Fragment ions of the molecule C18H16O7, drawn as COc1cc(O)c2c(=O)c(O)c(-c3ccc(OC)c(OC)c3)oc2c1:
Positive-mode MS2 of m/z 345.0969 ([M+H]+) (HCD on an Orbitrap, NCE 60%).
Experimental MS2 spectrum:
{"mass_to_charge": [329.0651, 301.0704, 167.0332, 283.0596, 313.0699, 284.0675, 153.0537, 255.0647, 285.0755, 300.0626, 151.0380, 311.0550],
 "height": [100, 51, 17, 11, 11, 10, 8, 6, 6, 6, 5, 5]}
